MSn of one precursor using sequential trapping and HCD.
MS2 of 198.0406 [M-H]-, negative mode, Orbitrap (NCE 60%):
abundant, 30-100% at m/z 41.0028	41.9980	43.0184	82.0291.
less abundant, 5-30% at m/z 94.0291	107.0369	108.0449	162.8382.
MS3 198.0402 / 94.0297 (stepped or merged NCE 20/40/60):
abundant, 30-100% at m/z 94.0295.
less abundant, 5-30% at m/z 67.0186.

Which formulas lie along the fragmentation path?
C8H8NO5-, minus C3H4O4 gives C5H4NO-
FORMULA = C8H9NO5
CLASS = Amino acids, peptides, and analogues
SMILES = O=C(O)C1C(=CCO)OC2CC(=O)N21
NAME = Clavulanic acid
REPORTED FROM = Streptomyces clavuligerus, Streptomyces cattleya
